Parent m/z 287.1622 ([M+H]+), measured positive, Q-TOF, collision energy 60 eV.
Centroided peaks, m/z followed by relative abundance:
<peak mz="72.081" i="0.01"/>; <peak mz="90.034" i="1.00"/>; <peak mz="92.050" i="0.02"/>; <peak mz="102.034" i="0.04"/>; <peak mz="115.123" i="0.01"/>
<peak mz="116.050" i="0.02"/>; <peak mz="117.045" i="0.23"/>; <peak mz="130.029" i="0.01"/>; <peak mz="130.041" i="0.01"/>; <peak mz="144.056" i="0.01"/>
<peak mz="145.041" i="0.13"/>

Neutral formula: C14H18N6O. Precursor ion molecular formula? C14H19N6O+. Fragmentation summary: 102.034 C7H4N+, 90.034 C6H4N+. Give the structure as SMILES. CC1CN(C)CCN1C(=O)c1ccccc1-n1cnnn1. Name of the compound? 2,4-dimethyl-1-[2-(1H-1,2,3,4-tetrazol-1-yl)benzoyl]piperazine.
